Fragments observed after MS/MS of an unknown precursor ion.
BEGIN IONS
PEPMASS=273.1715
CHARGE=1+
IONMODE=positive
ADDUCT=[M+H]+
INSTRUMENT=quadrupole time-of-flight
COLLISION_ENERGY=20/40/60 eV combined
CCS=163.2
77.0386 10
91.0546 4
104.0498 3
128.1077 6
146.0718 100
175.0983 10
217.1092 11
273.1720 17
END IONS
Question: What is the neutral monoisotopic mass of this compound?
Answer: 272.1637
Question: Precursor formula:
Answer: C15H21N4O+
Question: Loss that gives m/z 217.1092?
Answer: C4H8
Question: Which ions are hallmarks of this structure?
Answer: 77.0386 = phenyl
Question: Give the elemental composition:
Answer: C15H20N4O
Question: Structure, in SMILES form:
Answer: CC1(C)CC(NCc2nncn2-c2ccccc2)CO1
Question: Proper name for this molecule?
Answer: 5,5-dimethyl-N-[(4-phenyl-4H-1,2,4-triazol-3-yl)methyl]oxolan-3-amine
